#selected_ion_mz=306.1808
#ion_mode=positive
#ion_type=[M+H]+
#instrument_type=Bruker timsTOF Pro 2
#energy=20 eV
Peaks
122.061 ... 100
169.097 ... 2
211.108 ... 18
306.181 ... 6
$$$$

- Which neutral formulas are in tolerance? C16H23N3O3 (-1.4 ppm), C11H24ClN7O (+1.4 ppm), C9H23N9OS (-3.6 ppm); 15 CHNOPSFCl formulas within 10 ppm
- Which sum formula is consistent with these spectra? C16H23N3O3
- What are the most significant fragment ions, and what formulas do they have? 211.108 C10H15N2O3+; 122.061 C7H8NO+
- Best-matching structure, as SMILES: CC(=O)N1CCOC2CCN(C(=O)c3c(C)ccn3C)CC21
